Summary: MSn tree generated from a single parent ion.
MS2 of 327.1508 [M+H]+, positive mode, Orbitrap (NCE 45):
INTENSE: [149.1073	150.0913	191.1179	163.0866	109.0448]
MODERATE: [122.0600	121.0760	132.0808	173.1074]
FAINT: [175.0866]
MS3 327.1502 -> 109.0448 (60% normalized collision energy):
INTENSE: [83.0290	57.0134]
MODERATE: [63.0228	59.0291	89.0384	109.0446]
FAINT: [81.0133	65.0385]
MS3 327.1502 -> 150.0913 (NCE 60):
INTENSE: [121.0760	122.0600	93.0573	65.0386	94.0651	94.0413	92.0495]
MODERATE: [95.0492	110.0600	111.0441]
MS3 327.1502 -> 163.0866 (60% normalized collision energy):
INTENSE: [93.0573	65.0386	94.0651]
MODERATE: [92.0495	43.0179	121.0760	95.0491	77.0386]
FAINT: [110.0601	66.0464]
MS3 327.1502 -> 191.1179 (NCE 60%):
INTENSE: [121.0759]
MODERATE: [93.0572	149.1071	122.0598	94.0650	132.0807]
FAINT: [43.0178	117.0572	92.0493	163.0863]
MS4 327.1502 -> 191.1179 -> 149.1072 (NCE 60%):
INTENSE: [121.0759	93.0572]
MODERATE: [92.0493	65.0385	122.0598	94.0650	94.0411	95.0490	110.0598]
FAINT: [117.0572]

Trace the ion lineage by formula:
C19H20FN2O2+ -(C12H14N2O2)-> C7H6F+
C19H20FN2O2+ -(C10H8FNO)-> C9H12NO+
C19H20FN2O2+ -(C10H9FO)-> C9H11N2O+
C19H20FN2O2+ -(C8H5FO)-> C11H15N2O+ -(C2H2O)-> C9H13N2+
Formula	C19H19FN2O2
Smiles	CC(=O)Nc1cccc2c1CCCN2C(=O)Cc1cccc(F)c1
